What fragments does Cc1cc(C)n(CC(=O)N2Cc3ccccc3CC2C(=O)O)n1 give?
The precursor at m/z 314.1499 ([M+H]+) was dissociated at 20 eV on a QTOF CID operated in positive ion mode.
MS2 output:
strong (>30%): 132.081 [C9H10N+] 155.082 268.145 [C16H18N3O+] 314.151 [C17H20N3O3+]
medium (5-30%): 109.077 [C6H9N2+]
weak (<5%): 137.071 [C7H9N2O+] 190.087 [C11H12NO2+]
Collision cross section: 172.3
